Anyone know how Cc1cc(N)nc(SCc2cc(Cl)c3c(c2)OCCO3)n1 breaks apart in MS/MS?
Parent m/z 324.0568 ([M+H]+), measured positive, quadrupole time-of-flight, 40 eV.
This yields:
>30%	183.0217
5-30%	155.0265 [C8H8ClO+], 157.0060, 165.0111
<5%	91.0551 [C7H7+]
